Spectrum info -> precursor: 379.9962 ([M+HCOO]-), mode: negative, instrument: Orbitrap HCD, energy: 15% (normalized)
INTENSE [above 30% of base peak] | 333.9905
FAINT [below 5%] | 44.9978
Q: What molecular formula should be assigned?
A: C15H14BrNOS
Q: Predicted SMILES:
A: O=C(Nc1ccc(Br)cc1)c1cc2c(s1)CCCC2
